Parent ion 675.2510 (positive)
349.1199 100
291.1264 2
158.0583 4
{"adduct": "[2M+Na]+", "formula": "C15H22N2O4S", "smiles": "COc1ccccc1N1CCN(C(=O)C(C)S(C)(=O)=O)CC1", "instrument": "Bruker timsTOF Pro 2", "collision_energy": "20/40/60 eV combined", "ccs": "256.5"}
